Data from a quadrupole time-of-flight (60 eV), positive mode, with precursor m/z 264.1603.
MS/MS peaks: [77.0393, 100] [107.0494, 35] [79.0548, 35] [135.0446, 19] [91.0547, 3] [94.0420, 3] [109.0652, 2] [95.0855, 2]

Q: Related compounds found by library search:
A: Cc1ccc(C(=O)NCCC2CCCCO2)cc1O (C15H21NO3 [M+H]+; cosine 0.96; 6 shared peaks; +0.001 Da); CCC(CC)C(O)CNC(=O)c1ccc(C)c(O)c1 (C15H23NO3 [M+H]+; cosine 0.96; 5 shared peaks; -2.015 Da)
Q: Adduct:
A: [M+H]+
Q: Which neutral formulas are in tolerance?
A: C8H21N7OS (+0.7 ppm), C15H21NO3 (+3.3 ppm), C10H22ClN5O (+6.6 ppm), C12H25NO3S (-9.5 ppm); 9 CHNOPSFCl formulas within 10 ppm
Q: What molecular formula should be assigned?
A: C15H21NO3
Q: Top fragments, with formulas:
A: 107.0494 C7H7O+, 79.0548 C6H7+, 77.0393 C6H5+
Q: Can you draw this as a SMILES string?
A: c1(C(=O)NCC(O)C2CCCC2)ccc(C)c(O)c1
